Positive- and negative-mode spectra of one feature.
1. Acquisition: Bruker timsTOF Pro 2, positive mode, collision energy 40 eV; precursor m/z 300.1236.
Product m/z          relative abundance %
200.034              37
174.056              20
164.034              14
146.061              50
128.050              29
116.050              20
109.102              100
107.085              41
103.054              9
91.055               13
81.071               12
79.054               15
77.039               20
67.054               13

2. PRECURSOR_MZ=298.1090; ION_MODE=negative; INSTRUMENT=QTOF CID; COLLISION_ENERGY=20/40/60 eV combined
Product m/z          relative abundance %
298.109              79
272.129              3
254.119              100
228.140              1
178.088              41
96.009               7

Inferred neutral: 299.1163 from 300.1236 as [M+H]+; 299.1163 from 298.1090 as [M-H]-
FORMULA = C17H17NO4
FRAGMENTS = from the [M-H]- precursor, 254.119 C16H16NO2-, 178.088 C10H12NO2-, 96.009 C4H2NO2-
SMILES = CC1=CC(C)C2C(=O)N(c3ccc(C(=O)O)cc3)C(=O)C2C1
NAME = 4-(4,6-dimethyl-1,3-dioxo-2,3,3a,4,7,7a-hexahydro-1H-isoindol-2-yl)benzoic acid
